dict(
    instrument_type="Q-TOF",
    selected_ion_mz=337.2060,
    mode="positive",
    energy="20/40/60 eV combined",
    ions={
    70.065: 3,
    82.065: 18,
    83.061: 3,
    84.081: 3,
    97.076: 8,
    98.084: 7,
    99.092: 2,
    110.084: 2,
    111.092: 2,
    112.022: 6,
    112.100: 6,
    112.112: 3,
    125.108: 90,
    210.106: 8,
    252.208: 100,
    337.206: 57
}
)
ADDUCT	[M+H]+
FORMULA	C17H28N4OS
SMILES	CC(c1nccs1)N1CCN(CC(=O)N2CCCCC2C)CC1
